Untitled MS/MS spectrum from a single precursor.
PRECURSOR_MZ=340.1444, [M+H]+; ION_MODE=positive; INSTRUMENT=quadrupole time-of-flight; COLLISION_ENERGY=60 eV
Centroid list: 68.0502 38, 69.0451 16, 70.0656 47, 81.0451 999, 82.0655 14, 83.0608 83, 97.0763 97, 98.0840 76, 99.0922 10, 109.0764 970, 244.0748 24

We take [M+H]+, so the intact neutral weighs 340.1444 - 1.0073 = 339.1371 Da.
Elemental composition C14H21N5O3S (+1.8 ppm, RDBE 7), picked from 50 formulas within 10 ppm.
How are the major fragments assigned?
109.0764 C6H9N2+, loss of C8H13N3O3S
98.0840 C5H10N2+, loss of C9H12N3O3S
97.0763 C5H9N2+, loss of C9H13N3O3S
83.0608 C4H7N2+, loss of C10H15N3O3S
81.0451 C4H5N2+, loss of C10H17N3O3S
70.0656 C4H8N+, loss of C10H14N4O3S
68.0502 C4H6N+, loss of C10H16N4O3S
These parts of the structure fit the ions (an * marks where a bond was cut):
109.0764 *Cc1nccn1CC
98.0840 *CN1CCN(*)CC1
97.0763 *c1nccn1CC
83.0608 *N1CCN(*)CC1
Confirmed: CCn1ccnc1CN1CCN(S(=O)(=O)Cc2ccon2)CC1 (C14H21N5O3S).
